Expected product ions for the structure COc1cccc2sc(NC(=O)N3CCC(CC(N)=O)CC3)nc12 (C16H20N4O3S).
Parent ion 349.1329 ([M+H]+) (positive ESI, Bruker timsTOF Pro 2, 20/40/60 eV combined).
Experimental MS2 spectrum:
ProductMz	intensity	ion
81.0709	3	C6H9+
82.0660	9	C5H8N+
126.0921	18	C7H12NO+
143.1187	48	C7H15N2O+
152.0712	3	C8H10NO2+
169.0978	3	C8H13N2O2+
191.9994	38	C8H4N2O2S+
207.0233	100	C9H7N2O2S+
Collision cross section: 182.1
